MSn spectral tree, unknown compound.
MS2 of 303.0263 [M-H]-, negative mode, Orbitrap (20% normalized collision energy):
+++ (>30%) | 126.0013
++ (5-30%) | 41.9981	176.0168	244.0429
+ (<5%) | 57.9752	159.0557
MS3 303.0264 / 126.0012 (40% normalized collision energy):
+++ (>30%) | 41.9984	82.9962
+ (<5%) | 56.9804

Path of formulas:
C14H11N2O2S2-, minus C9H7NOS gives C5H4NOS-
{"formula": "C14H12N2O2S2", "name": "N-[(3-acetylphenyl)carbamothioyl]thiophene-2-carboxamide", "smiles": "CC(=O)c1cccc(NC(=S)NC(=O)c2cccs2)c1"}
